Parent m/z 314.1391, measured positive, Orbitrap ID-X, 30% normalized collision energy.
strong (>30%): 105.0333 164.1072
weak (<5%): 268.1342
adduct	[M+H]+
formula	C18H19NO4
class	Organic acids and derivatives > Carboxylic acids and derivatives > Amino acids, peptides, and analogues
smiles	COc1ccccc1CC(C(=O)O)N(C)C(=O)c1ccccc1
